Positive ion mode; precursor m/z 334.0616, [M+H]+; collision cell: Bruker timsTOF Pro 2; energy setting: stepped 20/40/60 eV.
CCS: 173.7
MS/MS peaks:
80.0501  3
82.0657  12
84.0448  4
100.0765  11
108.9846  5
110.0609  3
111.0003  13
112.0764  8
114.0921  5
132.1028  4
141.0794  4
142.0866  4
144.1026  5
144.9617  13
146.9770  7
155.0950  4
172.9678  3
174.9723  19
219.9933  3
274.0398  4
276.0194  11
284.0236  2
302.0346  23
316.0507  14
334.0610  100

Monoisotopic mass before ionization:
333.0535
Fragment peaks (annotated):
316.0507 C14H16Cl2NO3+; 302.0346 C13H14Cl2NO3+; 276.0194 C11H12Cl2NO3+; 174.9723 C7H5Cl2O+; 144.9617 C6H3Cl2+; 111.0003 C6H4Cl+; 100.0765 C5H10NO+; 82.0657 C5H8N+
Composition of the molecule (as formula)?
C14H17Cl2NO4
Which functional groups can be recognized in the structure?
amide; alcohol; methoxy; benzene ring; pyrrolidine; aryl chloride
Write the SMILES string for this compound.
COC1CC(CO)N(C(=O)COc2cc(Cl)ccc2Cl)C1
